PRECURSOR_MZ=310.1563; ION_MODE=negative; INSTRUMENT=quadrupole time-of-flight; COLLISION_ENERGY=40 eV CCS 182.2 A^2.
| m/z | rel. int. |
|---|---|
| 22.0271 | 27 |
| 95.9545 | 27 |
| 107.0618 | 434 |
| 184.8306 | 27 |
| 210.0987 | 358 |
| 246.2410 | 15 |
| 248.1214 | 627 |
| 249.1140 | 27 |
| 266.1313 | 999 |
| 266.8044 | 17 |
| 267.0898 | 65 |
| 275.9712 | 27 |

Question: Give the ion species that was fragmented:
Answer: [M-H]-
Question: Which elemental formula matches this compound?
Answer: C18H21N3O2
Question: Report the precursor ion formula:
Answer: C18H20N3O2-
Question: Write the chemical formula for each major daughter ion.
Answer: 266.1313 C16H16N3O-; 248.1214 C16H14N3-; 107.0618 C6H7N2-
Question: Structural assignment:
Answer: C1Cc2ccccc2CN1C(=O)c1n[nH]c2c1CC(C)OC2C
